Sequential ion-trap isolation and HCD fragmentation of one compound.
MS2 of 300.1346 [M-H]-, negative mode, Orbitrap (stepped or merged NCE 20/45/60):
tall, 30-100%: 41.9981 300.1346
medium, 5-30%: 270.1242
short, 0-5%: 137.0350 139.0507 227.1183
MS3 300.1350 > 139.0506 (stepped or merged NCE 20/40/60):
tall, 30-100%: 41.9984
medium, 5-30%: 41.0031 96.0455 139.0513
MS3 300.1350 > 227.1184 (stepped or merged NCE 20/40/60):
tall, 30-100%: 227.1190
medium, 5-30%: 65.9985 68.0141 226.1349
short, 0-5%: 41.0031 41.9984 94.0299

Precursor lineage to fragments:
C16H18N3O3- -(C10H11NO)-> C6H7N2O2-
1. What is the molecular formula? C16H19N3O3
2. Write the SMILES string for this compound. O=c1cc(C2CCN(CC(O)c3ccccc3)C2)[nH]c(=O)[nH]1
